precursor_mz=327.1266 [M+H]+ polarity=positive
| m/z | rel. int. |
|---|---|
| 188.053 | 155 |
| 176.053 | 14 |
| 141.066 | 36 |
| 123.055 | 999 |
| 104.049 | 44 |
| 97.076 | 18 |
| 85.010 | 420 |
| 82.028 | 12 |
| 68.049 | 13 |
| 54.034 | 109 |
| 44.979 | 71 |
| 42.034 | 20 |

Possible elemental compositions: C17H18N4OS (-2.5 ppm), C10H23N4O4PS (+4.8 ppm), C13H20F2O7 (+4.9 ppm); 29 CHNOPSFCl formulas within 5 ppm
Which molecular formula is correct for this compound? C17H18N4OS
Major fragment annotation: 188.053 C11H10NS+, 123.055 C6H7N2O+, 54.034 C3H4N+
Connectivity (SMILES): Cc1cc(C(=O)NCCc2csc(-c3ccccc3)n2)n(C)n1
Instrument: Orbitrap ID-X
CE: 60% (normalized)
